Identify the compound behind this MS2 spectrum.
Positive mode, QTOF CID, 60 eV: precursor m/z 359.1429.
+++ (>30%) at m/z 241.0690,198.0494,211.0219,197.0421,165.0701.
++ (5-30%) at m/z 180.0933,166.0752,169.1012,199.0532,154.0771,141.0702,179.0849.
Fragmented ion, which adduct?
[M+H]+
Molecule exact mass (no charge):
358.1351
Precursor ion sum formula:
C19H23N2O3S+
Major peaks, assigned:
241.0690 C15H13OS+, 198.0494 C13H10S+, 197.0421 C13H9S+
Calculated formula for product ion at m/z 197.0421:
C13H9S+
Mass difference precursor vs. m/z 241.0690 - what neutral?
C4H10N2O2
Q: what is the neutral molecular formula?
C19H22N2O3S
Ring/double-bond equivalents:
10
Q: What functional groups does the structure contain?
amide, methoxy, benzene ring, thiophene
Translate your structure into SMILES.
COCC(NC(=O)c1cc2c(s1)-c1ccccc1C(C)(C)C2)C(N)=O
